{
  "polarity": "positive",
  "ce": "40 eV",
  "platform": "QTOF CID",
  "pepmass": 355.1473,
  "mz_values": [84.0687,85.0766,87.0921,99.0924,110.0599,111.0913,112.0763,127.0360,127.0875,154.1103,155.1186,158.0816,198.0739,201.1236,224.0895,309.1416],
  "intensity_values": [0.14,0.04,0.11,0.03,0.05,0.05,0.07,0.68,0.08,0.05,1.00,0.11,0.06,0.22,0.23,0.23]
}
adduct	[M+H]+
formula	C17H20F2N2O4
smiles	O=C(Cc1cccc(F)c1F)N1CCN(C2(C(=O)O)CCOC2)CC1
